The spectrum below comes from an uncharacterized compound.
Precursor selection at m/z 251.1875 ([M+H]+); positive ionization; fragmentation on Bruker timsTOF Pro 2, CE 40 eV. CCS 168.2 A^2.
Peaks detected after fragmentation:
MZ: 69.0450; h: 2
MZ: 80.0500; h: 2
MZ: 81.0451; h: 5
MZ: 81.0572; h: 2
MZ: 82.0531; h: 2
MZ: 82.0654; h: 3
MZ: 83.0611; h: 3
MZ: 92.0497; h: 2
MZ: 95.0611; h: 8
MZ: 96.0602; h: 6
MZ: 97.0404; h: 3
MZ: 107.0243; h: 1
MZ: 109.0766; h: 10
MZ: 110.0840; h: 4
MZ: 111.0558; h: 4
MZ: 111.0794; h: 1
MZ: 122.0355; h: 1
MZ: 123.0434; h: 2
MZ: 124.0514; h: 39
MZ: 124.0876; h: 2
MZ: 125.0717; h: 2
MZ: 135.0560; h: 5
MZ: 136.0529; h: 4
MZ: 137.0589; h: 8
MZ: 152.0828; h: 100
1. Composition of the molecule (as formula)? C13H22N4O
2. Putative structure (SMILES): n1(C)cc(NC(=O)NC(CC)CC=C)c(CC)n1
